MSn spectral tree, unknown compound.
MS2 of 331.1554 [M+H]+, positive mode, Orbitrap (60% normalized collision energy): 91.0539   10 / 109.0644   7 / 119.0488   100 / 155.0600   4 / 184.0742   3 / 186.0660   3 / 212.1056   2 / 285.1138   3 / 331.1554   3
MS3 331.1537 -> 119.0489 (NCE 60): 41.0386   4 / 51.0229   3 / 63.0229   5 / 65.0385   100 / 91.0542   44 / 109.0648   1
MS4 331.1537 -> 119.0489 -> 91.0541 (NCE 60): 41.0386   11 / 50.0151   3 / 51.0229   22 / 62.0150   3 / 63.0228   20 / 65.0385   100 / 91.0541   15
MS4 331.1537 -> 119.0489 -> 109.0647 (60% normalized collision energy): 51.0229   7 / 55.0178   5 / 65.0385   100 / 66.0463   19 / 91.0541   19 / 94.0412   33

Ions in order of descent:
C20H19N4O+ -(C12H12N4)-> C8H7O+ -(CO)-> C7H7+
FORMULA	C20H18N4O
SMILES	CCn1nc(NC(=O)c2ccc(C)cc2)c2cc3ccccc3nc21
